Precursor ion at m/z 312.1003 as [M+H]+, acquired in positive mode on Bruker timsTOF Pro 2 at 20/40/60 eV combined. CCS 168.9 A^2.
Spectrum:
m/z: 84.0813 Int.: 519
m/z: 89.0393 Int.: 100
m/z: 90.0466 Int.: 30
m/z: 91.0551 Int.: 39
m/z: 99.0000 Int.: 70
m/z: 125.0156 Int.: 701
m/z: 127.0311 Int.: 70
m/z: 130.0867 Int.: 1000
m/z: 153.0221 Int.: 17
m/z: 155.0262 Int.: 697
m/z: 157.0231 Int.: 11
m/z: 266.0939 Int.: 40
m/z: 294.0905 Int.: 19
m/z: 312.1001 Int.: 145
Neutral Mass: 311.0924
Precursor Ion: C15H19ClNO4+
Fragments: 155.0262 C8H8ClO+, 130.0867 C6H12NO2+, 125.0156 C7H6Cl+
Diagnostic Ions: 125.0156 = chlorobenzyl; 91.0551 = benzyl/tropylium; 84.0813 = tetrahydropyridinium (piperidine type)
Formula: C15H18ClNO4
Rdbe: 7
Groups: carboxylic acid, amide, methoxy, benzene ring, piperidine, aryl chloride
Smiles: COc1ccc(Cl)cc1CC(=O)N1CCCCC1C(=O)O
